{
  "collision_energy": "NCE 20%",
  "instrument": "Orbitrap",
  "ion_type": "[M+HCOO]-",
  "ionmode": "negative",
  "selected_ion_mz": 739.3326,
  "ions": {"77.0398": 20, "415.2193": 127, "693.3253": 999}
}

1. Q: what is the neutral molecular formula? C33H43FN10O6
2. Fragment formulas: 693.3253 C33H42FN10O6-
3. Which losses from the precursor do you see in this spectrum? CH2O2 (formic acid from the adduct) to 693.3253
4. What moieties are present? amide; alcohol; primary amine; guanidine; benzene ring; indole; pyrrolidine
5. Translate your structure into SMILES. NC(=O)C(Cc1c[nH]c2ccccc12)NC(=O)CNC(=O)C(CCCN=C(N)N)NC(=O)C1CC(O)CN1C(=O)C(N)Cc1ccc(F)cc1
6. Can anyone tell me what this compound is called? Nemifitide
